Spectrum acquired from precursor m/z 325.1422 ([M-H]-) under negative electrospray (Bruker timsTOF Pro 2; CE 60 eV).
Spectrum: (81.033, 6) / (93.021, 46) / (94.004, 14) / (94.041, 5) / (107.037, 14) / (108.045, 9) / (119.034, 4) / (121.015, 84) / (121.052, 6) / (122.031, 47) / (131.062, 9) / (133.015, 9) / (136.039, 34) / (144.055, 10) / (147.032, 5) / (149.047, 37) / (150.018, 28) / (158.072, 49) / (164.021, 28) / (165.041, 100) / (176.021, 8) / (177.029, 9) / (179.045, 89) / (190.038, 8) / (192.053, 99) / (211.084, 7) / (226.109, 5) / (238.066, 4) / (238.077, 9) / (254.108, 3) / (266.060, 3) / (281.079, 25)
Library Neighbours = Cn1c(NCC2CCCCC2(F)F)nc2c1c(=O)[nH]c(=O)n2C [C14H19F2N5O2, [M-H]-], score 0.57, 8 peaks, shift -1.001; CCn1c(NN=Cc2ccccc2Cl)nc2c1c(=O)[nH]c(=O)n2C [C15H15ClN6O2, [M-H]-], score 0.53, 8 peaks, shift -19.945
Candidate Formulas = C13H27FN2O2S2 (-1.0 ppm), C16H18N6O2 (+1.1 ppm), C10H20F2N6O4 (-5.9 ppm), C18H27ClOS (+7.2 ppm), C9H23N6O5P (+8.3 ppm); 45 CHNOPSFCl formulas within 10 ppm
Formula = C16H18N6O2
Smiles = N(CC1(c2ccccn2)CCC1)c1nc2c(=O)[nH]c(=O)n(C)c2[nH]1
Name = 3-methyl-8-({[1-(pyridin-2-yl)cyclobutyl]methyl}amino)-2,3,6,9-tetrahydro-1H-purine-2,6-dione
